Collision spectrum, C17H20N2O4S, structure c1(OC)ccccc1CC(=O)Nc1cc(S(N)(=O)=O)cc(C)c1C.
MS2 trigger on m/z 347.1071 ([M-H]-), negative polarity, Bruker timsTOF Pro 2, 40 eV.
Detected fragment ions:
Big peaks, > 30 %: [106.0430 [C7H6O-] / 225.0347]
Mid-size peaks, 5–30 %: [161.0719 / 199.0552]
Small peaks, ≤ 5 %: [79.9823 [H2NO2S-] / 183.0342]
Ion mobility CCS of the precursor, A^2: 185.0
